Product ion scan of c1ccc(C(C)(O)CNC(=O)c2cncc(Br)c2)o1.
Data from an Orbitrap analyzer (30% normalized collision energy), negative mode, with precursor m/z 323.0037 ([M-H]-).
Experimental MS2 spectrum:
ABUNDANT [30-100%]: [254.976 [C9H8BrN2O2-]]
LESS ABUNDANT [5-30%]: [41.998 [CNO-] / 78.918 [Br-] / 98.024 [C4H4NO2-] / 323.003 [C13H12BrN2O3-]]
LOW ABUNDANCE [0-5%]: [70.029 [C3H4NO-] / 121.040 [C6H5N2O-] / 133.040 [C7H5N2O-] / 155.945 [C5H3BrN-] / 175.050 [C9H7N2O2-]]
